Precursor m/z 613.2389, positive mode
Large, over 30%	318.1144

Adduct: [2M+Na]+
Formula: C15H21NO3S
Rdbe: 6
Instrument: Bruker timsTOF Pro 2
Collision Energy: 40 eV
Ccs: 287.5
